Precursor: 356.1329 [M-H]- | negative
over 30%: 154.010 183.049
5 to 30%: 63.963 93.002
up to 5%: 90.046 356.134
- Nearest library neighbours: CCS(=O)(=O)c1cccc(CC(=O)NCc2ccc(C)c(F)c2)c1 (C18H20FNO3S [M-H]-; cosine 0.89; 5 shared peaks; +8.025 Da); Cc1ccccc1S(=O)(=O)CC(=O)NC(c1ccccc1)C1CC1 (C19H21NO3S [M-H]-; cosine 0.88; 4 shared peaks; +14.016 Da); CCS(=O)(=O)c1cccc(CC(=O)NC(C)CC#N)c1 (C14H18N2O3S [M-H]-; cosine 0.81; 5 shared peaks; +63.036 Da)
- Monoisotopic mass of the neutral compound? 357.1399
- Elemental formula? C20H23NO3S
- Assign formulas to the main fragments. 183.049 C9H11O2S-; 154.010 C7H6O2S-; 93.002 C2H5O2S-; 63.963 O2S-
- SMILES: CCS(=O)(=O)c1cccc(CC(=O)NCc2ccc(C3CC3)cc2)c1
- Instrument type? Bruker timsTOF Pro 2
- Energy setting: 20/40/60 eV combined
- Collision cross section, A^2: 189.5
